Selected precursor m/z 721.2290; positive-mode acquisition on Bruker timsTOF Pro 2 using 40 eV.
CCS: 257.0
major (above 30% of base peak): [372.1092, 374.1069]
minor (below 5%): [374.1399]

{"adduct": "[2M+Na]+", "neutral_mass": "349.1193", "formula": "C17H20ClN3O3"}
